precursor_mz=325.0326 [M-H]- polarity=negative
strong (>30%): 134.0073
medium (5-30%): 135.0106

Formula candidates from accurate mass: C15H9F3O5 (-1.0 ppm), C13H14N2O4S2 (+1.2 ppm), C8H7ClF4N8 (-6.0 ppm), C9H14N2O9S (-6.5 ppm); 106 CHNOPSFCl formulas within 10 ppm. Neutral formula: C13H14N2O4S2. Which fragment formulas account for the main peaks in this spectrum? 134.0073 C7H4NS-. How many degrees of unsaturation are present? 8. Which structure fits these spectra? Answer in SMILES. CC1CCC(C(=O)O)N1S(=O)(=O)c1cnc2ccsc2c1. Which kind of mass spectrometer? Bruker timsTOF Pro 2. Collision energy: 60 eV. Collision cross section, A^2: 170.2.
